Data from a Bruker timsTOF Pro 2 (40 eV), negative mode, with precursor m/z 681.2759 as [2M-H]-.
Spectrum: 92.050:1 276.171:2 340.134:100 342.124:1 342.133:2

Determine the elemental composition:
C15H23N3O4S
What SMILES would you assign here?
CC1(C)COCCN1CCNC(=O)c1ccc(S(N)(=O)=O)cc1
